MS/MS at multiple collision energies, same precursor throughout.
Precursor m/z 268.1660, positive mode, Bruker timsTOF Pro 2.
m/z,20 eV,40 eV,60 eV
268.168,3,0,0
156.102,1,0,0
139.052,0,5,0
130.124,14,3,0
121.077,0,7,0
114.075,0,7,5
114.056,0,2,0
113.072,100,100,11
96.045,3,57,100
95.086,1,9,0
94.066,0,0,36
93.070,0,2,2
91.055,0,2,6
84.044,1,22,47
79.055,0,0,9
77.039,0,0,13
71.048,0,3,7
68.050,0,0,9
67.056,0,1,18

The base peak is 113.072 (C5H9N2O+) when the collision energy is low and 96.045 (C5H6NO+) when it is high.
{"adduct": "[M+H]+", "formula": "C13H21N3O3", "smiles": "Cc1cc(CNC(=O)NC(C)C2CCCCO2)no1"}
